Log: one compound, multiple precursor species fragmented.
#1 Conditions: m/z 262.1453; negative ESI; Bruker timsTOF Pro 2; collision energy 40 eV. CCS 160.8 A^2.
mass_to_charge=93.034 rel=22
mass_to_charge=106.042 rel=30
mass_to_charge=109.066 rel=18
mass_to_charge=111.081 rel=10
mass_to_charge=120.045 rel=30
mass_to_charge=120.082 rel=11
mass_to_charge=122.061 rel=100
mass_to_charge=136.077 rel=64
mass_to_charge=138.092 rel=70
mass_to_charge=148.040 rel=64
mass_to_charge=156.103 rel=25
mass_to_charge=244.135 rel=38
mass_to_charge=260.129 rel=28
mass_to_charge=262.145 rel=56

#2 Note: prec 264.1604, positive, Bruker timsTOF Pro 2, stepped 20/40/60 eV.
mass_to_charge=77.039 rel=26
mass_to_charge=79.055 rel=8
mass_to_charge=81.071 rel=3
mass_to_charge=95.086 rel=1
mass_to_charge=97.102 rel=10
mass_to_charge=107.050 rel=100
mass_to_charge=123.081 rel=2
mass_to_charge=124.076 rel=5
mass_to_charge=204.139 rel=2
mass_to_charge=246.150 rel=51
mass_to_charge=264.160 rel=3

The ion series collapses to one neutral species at 263.1526 from 262.1453 as [M-H]-, 263.1531 from 264.1604 as [M+H]+.
- Formula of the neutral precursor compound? C15H21NO3
- Major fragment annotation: from the [M+H]+ precursor, 246.150 C15H20NO2+, 107.050 C7H7O+, 97.102 C7H13+, 79.055 C6H7+, 77.039 C6H5+
- Please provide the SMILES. O=C(CC1CCCCC1O)NCc1cccc(O)c1
- Compound: 2-[(1S,2R)-2-hydroxycyclohexyl]-N-[(3-hydroxyphenyl)methyl]acetamide
